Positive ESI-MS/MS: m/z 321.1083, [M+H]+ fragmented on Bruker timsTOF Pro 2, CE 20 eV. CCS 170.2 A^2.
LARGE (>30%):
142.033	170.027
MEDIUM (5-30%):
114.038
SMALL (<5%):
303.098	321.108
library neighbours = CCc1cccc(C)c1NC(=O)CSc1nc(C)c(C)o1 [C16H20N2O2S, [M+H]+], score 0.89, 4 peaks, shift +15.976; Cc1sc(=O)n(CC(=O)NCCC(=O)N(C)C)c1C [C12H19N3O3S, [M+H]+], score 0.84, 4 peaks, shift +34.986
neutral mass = 320.1006
formula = C13H18F2N2O3S
neutral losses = H2O (water) to 303.098
smiles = Cc1sc(=O)n(CC(=O)NC2CCCC(F)(F)C2O)c1C
